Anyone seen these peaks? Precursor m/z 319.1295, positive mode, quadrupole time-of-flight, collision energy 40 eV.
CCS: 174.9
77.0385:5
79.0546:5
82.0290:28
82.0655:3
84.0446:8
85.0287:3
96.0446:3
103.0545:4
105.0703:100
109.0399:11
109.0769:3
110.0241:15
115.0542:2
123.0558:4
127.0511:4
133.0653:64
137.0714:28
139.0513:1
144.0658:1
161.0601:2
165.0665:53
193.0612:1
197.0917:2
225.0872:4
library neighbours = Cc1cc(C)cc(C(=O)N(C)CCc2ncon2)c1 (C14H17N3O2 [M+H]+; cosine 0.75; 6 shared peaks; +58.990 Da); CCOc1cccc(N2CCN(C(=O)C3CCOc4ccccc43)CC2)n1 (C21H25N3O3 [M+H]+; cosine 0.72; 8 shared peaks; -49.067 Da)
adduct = [M+H]+
neutral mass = 318.1216
formula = C16H18N2O5
fragments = 165.0665 C8H9N2O2+, 133.0653 C9H9O+, 105.0703 C8H9+
diagnostic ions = 77.0385 = phenyl
groups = ester; amide; methoxy; benzene ring
smiles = COC(=O)C(C)(COc1ccccc1)NC(=O)c1cc(C)no1
